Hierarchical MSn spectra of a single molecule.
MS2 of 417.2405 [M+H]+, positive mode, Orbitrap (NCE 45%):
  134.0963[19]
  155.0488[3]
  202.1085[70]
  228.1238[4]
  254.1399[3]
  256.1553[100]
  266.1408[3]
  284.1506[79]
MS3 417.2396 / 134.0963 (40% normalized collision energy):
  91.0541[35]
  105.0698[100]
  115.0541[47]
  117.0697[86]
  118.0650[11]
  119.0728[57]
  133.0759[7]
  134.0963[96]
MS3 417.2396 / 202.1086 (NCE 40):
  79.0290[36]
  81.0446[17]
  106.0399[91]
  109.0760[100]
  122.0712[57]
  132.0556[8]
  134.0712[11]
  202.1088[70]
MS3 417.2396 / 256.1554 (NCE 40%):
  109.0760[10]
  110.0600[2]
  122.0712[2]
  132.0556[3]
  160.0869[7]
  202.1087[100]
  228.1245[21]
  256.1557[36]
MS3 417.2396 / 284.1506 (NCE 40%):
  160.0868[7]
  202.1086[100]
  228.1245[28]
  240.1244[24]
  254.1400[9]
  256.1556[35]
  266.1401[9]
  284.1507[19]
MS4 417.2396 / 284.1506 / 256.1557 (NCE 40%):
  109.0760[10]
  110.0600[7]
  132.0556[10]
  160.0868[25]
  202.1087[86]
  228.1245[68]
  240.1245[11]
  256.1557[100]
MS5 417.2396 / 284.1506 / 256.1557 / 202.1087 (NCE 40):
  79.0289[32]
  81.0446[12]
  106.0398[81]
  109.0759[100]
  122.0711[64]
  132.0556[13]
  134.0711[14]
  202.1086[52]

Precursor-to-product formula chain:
C24H29N6O+, minus C15H17N5O gives C9H12N+
C24H29N6O+, minus C14H17NO gives C10H12N5+
C24H29N6O+, minus C10H11NO gives C14H18N5+
C24H29N6O+, minus C9H11N gives C15H18N5O+, minus CO gives C14H18N5+, minus C4H6 gives C10H12N5+
Suggest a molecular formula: C24H28N6O. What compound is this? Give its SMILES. Cc1cc(C)n(-c2ccnc(N3CCC(C(=O)N4CCc5ccccc5C4)CC3)n2)n1. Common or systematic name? 2-{1-[4-(3,5-DIMETHYL-1H-PYRAZOL-1-YL)PYRIMIDIN-2-YL]PIPERIDINE-4-CARBONYL}-1,2,3,4-TETRAHYDROISOQUINOLINE.
